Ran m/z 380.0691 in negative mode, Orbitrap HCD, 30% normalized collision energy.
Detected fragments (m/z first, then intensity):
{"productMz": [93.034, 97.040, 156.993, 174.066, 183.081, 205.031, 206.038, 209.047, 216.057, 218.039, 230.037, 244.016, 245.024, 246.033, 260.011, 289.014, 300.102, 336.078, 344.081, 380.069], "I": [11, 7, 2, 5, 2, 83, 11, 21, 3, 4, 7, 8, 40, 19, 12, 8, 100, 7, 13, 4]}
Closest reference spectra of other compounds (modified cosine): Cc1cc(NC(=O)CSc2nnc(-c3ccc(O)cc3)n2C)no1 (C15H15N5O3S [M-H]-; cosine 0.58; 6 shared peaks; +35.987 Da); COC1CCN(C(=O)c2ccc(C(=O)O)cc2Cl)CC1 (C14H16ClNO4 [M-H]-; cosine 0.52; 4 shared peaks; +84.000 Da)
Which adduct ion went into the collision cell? [M-H]-
Monoisotopic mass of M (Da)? 381.0768
Candidate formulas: C21H16ClNO4 (-1.1 ppm), C16H16ClF4NO3 (+2.3 ppm), C15H16F4NO4P (+2.8 ppm); 77 CHNOPSFCl formulas within 5 ppm
Formula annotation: C21H16ClNO4
Main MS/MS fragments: 300.102 C20H14NO2-, 260.011 C13H7ClNO3-, 246.033 C13H9ClNO2-, 209.047 C13H7NO2-, 93.034 C6H5O-
Annotation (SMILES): O=C(Nc1ccc(Cl)c(C(=O)O)c1)c1ccc(OCc2ccccc2)cc1
